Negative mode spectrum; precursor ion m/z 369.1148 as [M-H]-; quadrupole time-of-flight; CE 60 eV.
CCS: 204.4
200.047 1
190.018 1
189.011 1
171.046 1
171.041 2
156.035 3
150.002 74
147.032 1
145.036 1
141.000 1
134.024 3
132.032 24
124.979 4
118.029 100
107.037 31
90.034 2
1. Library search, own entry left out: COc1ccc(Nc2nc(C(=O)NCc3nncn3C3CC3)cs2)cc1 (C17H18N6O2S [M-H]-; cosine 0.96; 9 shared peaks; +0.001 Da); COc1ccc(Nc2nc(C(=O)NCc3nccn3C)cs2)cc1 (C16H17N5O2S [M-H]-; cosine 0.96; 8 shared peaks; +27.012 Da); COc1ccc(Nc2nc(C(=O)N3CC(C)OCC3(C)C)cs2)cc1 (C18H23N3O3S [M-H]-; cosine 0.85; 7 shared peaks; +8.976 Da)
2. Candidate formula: C17H18N6O2S
3. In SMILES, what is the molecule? c1(C(=O)NC2CCCn3ncnc32)csc(Nc2ccc(OC)cc2)n1
